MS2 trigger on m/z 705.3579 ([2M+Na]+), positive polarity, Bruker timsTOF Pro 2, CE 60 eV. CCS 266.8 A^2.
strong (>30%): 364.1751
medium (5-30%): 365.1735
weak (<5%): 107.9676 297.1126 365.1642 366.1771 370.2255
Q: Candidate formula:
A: C18H23N5O2
Q: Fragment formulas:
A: 364.1751 C18H23N5NaO2+
